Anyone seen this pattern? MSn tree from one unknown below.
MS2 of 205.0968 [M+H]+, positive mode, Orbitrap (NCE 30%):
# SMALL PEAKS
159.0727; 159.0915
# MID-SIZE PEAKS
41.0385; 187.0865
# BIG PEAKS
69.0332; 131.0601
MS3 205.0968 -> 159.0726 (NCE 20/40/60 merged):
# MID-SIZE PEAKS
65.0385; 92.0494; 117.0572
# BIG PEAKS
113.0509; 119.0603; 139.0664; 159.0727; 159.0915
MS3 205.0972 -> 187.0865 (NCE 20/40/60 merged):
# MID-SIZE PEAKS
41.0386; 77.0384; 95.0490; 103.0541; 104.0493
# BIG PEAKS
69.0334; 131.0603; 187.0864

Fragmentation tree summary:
C11H13N2O2+ -(H2O)-> C11H11N2O+
1. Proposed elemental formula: C11H12N2O2
2. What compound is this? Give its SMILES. C(C(C)C(=O)O)n1ncc2ccccc21
